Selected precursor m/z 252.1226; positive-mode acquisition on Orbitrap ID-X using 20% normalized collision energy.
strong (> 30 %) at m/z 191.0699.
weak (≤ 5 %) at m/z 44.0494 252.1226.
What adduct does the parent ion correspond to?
[M+H]+
Proposed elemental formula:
C13H17NO4
Note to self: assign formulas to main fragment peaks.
191.0699 C11H11O3+
What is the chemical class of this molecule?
Benzene and substituted derivatives / Benzoic acids and derivatives
Library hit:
Alibendol
Which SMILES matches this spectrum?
C(O)CNC(=O)c1cc(CC=C)cc(OC)c1O
